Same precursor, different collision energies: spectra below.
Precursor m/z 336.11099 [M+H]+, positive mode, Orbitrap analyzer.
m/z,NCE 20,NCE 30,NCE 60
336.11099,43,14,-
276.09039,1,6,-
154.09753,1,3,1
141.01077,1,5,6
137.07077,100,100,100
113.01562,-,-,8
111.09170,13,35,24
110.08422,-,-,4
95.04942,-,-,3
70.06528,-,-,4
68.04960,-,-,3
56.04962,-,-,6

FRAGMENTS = 137.07077 C7H9N2O+, 111.09170 C6H11N2+
FORMULA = C16H18ClN3O3
SMILES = Cc1nn(C)c(C)c1C(=O)NC(CC(=O)O)c1cccc(Cl)c1
NAME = 3-(3-chlorophenyl)-3-[(1,3,5-trimethyl-1H-pyrazol-4-yl)formamido]propanoic acid
